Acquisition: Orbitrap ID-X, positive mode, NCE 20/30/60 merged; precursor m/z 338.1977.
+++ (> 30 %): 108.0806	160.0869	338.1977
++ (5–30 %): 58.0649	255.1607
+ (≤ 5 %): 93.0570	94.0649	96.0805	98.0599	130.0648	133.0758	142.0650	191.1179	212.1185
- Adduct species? [M+H]+
- Elemental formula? C19H23N5O
- Notes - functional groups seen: tertiary amine, aniline nitrogen, benzene ring, pyrrolidine, imidazole
- Structure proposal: Cc1cc(CN2CC3CN(c4nc5ccccc5n4C)CC3C2)no1
- Annotated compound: 1-methyl-2-{5-[(5-methyl-1,2-oxazol-3-yl)methyl]-octahydropyrrolo[3,4-c]pyrrol-2-yl}-1H-1,3-benzodiazole
